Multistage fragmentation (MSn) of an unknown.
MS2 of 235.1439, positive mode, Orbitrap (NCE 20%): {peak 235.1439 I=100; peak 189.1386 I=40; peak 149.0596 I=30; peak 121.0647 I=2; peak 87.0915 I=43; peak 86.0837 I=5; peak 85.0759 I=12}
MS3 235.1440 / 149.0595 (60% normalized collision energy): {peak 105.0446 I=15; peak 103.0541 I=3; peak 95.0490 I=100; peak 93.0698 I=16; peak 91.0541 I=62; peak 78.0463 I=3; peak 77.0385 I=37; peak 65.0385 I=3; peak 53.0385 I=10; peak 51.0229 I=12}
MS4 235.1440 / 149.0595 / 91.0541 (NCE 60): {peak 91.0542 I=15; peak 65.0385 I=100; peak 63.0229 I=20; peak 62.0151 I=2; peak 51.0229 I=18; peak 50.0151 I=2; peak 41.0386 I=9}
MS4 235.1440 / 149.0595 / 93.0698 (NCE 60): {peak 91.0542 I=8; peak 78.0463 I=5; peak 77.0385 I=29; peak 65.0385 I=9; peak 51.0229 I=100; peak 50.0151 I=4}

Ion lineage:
C13H19N2O2+, minus C4H10N2 gives C9H9O2+, minus C2H2O2 gives C7H7+
C13H19N2O2+, minus C4H10N2 gives C9H9O2+, minus C2O2 gives C7H9+
ADDUCT: [M+H]+
FORMULA: C13H18N2O2
SMILES: Cc1cccc(C(C(=O)O)N2CCNCC2)c1
